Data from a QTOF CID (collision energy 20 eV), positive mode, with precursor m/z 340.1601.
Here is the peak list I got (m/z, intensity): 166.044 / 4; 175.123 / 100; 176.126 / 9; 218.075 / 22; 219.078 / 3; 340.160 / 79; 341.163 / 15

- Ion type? [M+H]+
- Any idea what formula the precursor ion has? C18H22N5S+
- Top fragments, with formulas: 218.075 C11H12N3S+, 175.123 C11H15N2+, 166.044 C7H8N3S+
- Propose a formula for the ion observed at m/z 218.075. C11H12N3S+
- Proposed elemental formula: C18H21N5S
- IHD? 11
- Does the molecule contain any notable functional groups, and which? pyrrolidine, thiophene, imidazole, pyrimidine
- Write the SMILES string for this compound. Cc1csc2ncnc(N3CCCC3c3nc4c([nH]3)CCCC4)c12
